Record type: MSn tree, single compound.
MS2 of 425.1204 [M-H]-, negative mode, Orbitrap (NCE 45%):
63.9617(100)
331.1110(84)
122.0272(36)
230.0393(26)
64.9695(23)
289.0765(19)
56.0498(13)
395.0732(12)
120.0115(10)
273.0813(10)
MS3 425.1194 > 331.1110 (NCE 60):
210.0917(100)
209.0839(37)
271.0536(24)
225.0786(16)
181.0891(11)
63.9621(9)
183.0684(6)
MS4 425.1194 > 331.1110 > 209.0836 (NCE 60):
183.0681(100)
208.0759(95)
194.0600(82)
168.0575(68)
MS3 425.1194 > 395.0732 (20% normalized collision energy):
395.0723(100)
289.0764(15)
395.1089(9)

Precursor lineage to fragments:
C19H25N2O5S2- -(C2H6)-> C17H19N2O5S2-
Which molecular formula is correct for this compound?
C19H26N2O5S2
Output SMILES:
c1cc(-c2ccc(OC)cc2S(=O)(=O)NC(C)C)ccc1S(=O)(=O)NC(C)C
